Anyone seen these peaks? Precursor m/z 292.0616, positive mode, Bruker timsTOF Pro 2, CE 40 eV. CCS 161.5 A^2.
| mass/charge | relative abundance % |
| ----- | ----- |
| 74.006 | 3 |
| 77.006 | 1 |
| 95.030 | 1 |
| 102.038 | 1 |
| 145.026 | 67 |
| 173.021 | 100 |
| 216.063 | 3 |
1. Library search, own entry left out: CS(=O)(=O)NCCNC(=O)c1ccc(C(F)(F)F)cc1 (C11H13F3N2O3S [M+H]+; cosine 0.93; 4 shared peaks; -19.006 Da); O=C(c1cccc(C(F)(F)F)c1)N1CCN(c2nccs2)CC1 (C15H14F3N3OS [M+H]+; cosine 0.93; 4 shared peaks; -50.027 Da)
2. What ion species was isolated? [M+H]+
3. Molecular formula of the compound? C12H12F3NO2S
4. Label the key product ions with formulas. 216.063 C10H9F3NO+, 173.021 C8H4F3O+, 145.026 C7H4F3+
5. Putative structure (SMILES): O=C(c1ccc(C(F)(F)F)cc1)N1CCS(=O)CC1
6. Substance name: 4-[4-(trifluoromethyl)benzoyl]-1lambda4-thiomorpholin-1-one
